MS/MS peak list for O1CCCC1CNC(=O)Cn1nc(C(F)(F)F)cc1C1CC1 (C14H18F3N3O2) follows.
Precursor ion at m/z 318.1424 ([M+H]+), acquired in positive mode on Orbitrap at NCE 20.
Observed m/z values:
57.0697 59
67.0539 241
84.0805 116
85.0645 857
141.0476 59
189.0633 104
198.0658 60
234.0849 465
246.0849 105
298.1365 69
300.1321 92
318.1423 999
